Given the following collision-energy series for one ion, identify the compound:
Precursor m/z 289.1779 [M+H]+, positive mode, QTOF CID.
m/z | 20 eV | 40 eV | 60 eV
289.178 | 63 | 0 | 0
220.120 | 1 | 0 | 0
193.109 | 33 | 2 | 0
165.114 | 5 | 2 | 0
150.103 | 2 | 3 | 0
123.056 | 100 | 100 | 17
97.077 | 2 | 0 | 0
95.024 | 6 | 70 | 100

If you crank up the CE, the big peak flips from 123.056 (C6H7N2O+) to 95.024 (C4H3N2O+).
1. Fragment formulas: 193.109 C9H13N4O+; 123.056 C6H7N2O+; 95.024 C4H3N2O+
2. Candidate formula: C14H20N6O
3. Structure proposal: CCn1cc(C(=O)N2CCCCC2c2n[nH]c(C)n2)cn1
4. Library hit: 1-(1-ethyl-1H-pyrazole-4-carbonyl)-2-(5-methyl-1H-1,2,4-triazol-3-yl)piperidine
